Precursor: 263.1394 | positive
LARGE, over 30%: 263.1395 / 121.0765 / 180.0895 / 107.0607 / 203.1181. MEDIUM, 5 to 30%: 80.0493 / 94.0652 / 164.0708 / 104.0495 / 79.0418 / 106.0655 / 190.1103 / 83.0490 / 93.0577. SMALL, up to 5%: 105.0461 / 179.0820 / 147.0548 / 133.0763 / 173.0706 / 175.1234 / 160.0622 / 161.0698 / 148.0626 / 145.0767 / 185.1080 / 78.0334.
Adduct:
[M+H]+
Formula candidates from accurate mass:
C14H18N2O3 (+1.5 ppm), C12H20F2N2S (+2.3 ppm), C13H23ClO3 (-5.5 ppm); 13 CHNOPSFCl formulas within 10 ppm
Neutral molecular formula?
C14H18N2O3
Ion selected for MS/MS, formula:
C14H19N2O3+
Assign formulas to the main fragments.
203.1181 C12H15N2O+; 180.0895 C9H12N2O2+; 121.0765 C7H9N2+; 107.0607 C6H7N2+; 80.0493 C5H6N+
Give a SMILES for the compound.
COC(=O)CC(NC(=O)C1CC1C)c1ccncc1
Instrument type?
Bruker timsTOF Pro 2
CE:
20/40/60 eV combined
CCS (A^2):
167.2
